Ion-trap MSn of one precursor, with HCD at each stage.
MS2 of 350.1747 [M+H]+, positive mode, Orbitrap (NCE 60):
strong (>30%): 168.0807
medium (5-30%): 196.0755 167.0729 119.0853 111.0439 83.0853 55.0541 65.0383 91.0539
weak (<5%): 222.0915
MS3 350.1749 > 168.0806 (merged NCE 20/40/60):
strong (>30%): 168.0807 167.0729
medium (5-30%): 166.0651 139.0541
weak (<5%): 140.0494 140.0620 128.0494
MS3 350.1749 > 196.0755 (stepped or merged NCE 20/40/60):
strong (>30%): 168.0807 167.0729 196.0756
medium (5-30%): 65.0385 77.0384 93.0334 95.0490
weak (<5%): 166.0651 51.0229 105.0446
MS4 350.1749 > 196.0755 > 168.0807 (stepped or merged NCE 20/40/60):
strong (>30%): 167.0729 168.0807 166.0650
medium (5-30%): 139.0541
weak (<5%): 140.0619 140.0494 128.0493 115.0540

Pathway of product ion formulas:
C22H24NO3+ -(C10H14O3)-> C12H10N+
C22H24NO3+ -(C9H14O2)-> C13H10NO+ -(CO)-> C12H10N+
{"formula": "C22H23NO3", "smiles": "CC12CCC(C(=O)N(c3ccccc3)c3ccccc3)(OC1=O)C2(C)C"}
